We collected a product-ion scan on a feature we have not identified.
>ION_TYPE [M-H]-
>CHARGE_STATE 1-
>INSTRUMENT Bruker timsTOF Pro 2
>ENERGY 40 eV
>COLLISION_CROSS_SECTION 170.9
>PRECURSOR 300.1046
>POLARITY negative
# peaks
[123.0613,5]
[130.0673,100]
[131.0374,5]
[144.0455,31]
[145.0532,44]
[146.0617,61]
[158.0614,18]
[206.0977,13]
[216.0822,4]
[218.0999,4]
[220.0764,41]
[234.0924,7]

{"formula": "C17H16FNO3", "smiles": "CC(C(=O)NCc1cccc(C(=O)O)c1)c1ccccc1F"}
